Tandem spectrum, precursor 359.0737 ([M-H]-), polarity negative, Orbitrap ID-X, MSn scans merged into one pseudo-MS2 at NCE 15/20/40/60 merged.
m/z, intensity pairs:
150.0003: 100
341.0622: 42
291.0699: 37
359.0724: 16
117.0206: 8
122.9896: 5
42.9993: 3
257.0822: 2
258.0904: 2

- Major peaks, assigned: 341.0622 C14H16BCl2N2O3-; 291.0699 C13H13BClN2O3-; 42.9993 BO2-
- Precursor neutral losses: H2O (water) to 341.0622
- Anyone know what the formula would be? C14H19BCl2N2O4
- Substructures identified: amide; benzene ring; aryl chloride
- Putative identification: Ixazomib
- Connectivity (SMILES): CC(C)CC(NC(=O)CNC(=O)c1cc(Cl)ccc1Cl)B(O)O
